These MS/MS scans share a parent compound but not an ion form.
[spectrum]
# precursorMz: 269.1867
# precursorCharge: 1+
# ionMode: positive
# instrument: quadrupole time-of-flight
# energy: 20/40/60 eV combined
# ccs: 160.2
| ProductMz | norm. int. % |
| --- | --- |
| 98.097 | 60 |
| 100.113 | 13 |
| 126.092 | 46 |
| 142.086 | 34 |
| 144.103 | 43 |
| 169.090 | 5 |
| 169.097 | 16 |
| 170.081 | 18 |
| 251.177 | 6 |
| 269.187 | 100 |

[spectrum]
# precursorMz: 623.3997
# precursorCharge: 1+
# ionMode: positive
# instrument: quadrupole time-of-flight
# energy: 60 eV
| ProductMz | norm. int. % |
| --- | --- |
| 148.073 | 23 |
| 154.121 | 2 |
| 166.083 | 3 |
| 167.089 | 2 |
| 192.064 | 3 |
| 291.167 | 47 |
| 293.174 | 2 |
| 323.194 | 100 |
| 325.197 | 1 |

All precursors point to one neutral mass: 300.2056 from 269.1867 as [M+H-CH3OH]+, 300.2052 from 623.3997 as [2M+Na]+.
Question: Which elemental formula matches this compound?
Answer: C15H28N2O4
Question: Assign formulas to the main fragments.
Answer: from the [M+H-CH3OH]+ precursor, 170.081 C8H12NO3+; 144.103 C7H14NO2+; 142.086 C7H12NO2+; 126.092 C7H12NO+; 98.097 C6H12N+
Question: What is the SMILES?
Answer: CCC(CC)(CNC(=O)N1CCC(C)C(C(=O)O)C1)OC
